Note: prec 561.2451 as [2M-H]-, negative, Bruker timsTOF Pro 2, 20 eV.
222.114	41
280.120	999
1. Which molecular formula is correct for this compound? C14H19NO5
2. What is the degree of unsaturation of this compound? 6
3. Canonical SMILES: O(CC(=O)O)c1ccc(NC(=O)COC(C)C)c(C)c1
